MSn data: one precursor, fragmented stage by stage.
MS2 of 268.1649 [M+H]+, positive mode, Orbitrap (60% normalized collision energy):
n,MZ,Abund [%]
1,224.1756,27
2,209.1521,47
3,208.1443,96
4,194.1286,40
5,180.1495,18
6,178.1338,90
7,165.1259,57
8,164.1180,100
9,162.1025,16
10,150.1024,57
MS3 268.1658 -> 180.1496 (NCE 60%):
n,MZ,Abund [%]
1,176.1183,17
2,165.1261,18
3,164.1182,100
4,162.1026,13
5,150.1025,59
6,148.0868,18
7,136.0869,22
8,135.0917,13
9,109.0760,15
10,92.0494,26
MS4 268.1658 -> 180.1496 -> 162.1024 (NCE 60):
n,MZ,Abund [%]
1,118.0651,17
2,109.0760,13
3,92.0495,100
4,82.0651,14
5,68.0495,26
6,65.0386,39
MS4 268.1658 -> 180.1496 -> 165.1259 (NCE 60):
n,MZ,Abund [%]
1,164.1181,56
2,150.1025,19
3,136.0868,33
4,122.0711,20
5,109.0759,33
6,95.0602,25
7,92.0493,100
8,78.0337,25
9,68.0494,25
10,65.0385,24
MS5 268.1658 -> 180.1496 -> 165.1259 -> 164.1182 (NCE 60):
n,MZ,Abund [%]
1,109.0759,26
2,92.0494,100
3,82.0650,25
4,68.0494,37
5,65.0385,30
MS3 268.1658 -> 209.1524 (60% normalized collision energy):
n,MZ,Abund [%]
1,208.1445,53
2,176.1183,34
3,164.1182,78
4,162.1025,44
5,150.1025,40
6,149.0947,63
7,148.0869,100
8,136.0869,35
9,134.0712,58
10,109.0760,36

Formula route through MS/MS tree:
C13H22N3O3+ -(C3H4O3)-> C10H18N3+ -(CH6)-> C9H12N3+
C13H22N3O3+ -(C3H4O3)-> C10H18N3+ -(CH3)-> C9H15N3+ -(H)-> C9H14N3+
C13H22N3O3+ -(C2H3O2)-> C11H19N3O+
1. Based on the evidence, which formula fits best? C13H21N3O3
2. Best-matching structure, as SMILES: CCN(CCO)c1cc(C(C)(C)C)nc(C(=O)O)n1
